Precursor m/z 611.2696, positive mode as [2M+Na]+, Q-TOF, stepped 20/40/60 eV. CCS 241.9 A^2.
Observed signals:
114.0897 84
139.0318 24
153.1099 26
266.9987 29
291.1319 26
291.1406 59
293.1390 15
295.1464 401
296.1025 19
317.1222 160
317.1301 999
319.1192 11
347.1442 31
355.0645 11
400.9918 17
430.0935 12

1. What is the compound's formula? C15H22N2O2S
2. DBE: 6
3. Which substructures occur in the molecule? amide, tertiary amine, morpholine, pyrrolidine, thiophene
4. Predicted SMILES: CC1CN(CC(=O)N2CCCC2c2cccs2)CCO1
5. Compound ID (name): 2-(2-methylmorpholin-4-yl)-1-[2-(thiophen-2-yl)pyrrolidin-1-yl]ethan-1-one
